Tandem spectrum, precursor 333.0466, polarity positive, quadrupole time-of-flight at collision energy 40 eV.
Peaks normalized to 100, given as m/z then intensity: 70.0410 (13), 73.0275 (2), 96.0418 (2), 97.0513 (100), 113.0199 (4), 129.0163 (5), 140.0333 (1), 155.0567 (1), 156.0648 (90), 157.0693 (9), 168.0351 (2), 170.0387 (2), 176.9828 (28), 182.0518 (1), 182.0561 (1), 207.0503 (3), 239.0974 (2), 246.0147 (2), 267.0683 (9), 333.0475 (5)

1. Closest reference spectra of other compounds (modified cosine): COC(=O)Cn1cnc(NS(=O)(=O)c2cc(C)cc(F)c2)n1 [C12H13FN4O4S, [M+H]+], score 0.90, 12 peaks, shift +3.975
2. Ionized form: [M+H]+
3. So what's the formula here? C11H10F2N4O4S
4. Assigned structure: n1cn(CC(=O)OC)nc1NS(=O)(=O)c1ccc(F)cc1F
5. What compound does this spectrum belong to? methyl 2-[3-(2,4-difluorobenzenesulfonamido)-1H-1,2,4-triazol-1-yl]acetate
